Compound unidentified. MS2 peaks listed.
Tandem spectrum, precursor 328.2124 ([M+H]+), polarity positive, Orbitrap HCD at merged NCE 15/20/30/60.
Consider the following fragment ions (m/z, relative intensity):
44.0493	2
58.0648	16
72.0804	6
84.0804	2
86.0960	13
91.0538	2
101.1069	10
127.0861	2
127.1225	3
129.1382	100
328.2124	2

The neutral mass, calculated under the [M+H]+ assumption, is 328.2124 - 1.0073 = 327.2051 Da.
Mass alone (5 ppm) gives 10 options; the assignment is C18H25N5O, error -2.4 ppm, RDBE 9.
Explaining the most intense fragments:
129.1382 C7H17N2+, loss of C11H9N3O
101.1069 C5H13N2+, loss of C13H13N3O
86.0960 C5H12N+, loss of C13H14N4O
72.0804 C4H10N+, loss of C14H16N4O
58.0648 C3H8N+, loss of C15H18N4O
Taken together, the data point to CCN1CCCN(C(=O)Nc2cnn(Cc3ccccc3)c2)CC1 (C18H25N5O).
